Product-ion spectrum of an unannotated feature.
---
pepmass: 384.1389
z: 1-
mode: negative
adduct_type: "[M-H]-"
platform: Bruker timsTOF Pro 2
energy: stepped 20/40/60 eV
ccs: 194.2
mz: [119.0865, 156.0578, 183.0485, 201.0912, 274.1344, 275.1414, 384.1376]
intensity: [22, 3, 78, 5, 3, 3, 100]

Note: [M-H]- assumed; M = 384.1389 + 1.0073 = 385.1462 Da.
formula_candidates=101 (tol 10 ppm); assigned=C20H23N3O3S; error=+0.4 ppm; rdbe=11
Consistent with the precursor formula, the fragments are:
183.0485 C9H11O2S-, loss of C11H11N3O
156.0578 C9H6N3-, loss of C11H16O3S
119.0865 C9H11-, loss of C11H11N3O3S
The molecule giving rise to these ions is Cc1cc(C)c(S(=O)(=O)Nc2ccc3[nH]c(C4CCCO4)nc3c2)c(C)c1 (C20H23N3O3S).
